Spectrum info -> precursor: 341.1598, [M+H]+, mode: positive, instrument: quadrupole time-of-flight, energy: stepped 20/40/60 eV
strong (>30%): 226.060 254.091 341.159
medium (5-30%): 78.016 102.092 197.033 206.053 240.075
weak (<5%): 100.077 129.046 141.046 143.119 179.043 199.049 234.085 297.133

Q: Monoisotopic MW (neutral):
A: 340.1511
Q: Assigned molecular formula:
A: C16H19F3N4O
Q: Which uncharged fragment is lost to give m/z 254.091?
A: C4H9NO
Q: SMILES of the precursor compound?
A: c1ccc2c(N3CCCN(CCO)CC3)nc(C(F)(F)F)nc2c1
